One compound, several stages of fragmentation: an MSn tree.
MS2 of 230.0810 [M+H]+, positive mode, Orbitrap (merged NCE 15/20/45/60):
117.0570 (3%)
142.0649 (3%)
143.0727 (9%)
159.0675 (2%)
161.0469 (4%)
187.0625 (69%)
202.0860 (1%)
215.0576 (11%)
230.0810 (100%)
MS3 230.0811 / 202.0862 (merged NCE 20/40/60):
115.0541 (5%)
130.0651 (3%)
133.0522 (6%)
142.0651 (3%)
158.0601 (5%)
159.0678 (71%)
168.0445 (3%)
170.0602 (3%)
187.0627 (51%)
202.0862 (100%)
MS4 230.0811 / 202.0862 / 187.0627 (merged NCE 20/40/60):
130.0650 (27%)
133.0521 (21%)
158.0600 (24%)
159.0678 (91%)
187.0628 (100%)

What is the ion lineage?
C13H12NO3+, minus CO gives C12H12NO2+, minus CH3 gives C11H9NO2+
FORMULA: C13H11NO3
SMILES: COc1ccc(-c2cncc(C(=O)O)c2)cc1
